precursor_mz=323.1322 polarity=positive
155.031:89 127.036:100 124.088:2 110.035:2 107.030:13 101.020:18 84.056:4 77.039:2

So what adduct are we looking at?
[M+H]+
Formula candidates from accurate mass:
C10H14N10O3 (-0.3 ppm), C15H16F2N4O2 (+2.5 ppm), C9H19ClN8O3 (-6.0 ppm); 49 CHNOPSFCl formulas within 10 ppm
Molecular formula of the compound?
C15H16F2N4O2
Precursor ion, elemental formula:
C15H17F2N4O2+
Are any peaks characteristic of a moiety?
77.039 = phenyl
Structure, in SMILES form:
Cc1n[nH]c(C2OCCC2NC(=O)c2cc(C)c(F)cc2F)n1
Instrument:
Bruker timsTOF Pro 2
Collision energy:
60 eV
CCS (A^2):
169.4
